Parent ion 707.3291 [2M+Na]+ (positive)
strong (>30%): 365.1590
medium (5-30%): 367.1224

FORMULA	C18H22N4O3
INSTRUMENT	Bruker timsTOF Pro 2
COLLISION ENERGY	20 eV
CCS	255.3
